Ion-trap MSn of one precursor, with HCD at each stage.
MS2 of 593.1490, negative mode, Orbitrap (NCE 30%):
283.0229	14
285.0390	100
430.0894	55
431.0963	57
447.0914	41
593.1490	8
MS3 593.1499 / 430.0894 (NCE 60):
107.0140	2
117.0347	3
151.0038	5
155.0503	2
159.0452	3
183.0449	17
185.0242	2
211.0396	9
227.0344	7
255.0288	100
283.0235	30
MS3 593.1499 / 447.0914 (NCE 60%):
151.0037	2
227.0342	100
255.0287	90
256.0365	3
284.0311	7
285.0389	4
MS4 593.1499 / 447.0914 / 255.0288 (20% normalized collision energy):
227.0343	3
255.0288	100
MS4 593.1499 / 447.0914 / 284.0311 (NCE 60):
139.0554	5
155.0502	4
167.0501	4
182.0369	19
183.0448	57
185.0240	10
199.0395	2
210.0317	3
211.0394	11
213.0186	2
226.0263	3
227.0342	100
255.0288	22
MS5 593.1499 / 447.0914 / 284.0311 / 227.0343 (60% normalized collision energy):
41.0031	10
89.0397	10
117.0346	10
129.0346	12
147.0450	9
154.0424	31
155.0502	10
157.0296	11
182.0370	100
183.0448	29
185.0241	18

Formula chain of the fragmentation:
C27H29O15-, minus C6H11O5 gives C21H18O10-
C27H29O15-, minus C6H10O4 gives C21H19O11-, minus C7H12O6 gives C14H7O5-
C27H29O15-, minus C6H10O4 gives C21H19O11-, minus C6H11O5 gives C15H8O6-
ADDUCT: [M-H]-
FORMULA: C27H30O15
SMILES: CC1OC(Oc2cc(O)c3c(=O)c(OC4OC(CO)C(O)C(O)C4O)c(-c4ccc(O)cc4)oc3c2)C(O)C(O)C1O
